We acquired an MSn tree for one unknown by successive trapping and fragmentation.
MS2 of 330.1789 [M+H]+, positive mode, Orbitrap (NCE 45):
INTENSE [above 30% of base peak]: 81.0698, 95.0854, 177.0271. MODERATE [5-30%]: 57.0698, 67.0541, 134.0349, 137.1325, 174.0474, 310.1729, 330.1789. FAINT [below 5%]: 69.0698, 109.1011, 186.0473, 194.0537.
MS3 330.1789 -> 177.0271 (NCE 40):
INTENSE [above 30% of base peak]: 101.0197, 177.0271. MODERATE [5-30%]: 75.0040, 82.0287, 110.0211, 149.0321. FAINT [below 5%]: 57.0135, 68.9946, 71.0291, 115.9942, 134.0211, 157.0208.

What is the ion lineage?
C16H23F3N3O+ -(C10H19N)-> C6H4F3N2O+
formula	C16H22F3N3O
smiles	Cn1ncc(C(=O)N2CC3(C)CC2CC(C)(C)C3)c1C(F)(F)F
